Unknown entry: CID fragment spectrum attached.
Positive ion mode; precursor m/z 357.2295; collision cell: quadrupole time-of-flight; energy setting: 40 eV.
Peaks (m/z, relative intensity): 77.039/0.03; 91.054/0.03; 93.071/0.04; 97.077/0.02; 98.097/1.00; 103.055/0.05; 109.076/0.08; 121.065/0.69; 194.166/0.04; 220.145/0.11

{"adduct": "[M+H]+", "formula": "C20H28N4O2", "smiles": "Cc1n[nH]c(C)c1C1CCCCCN1C(=O)NC1CCCc2occc21"}
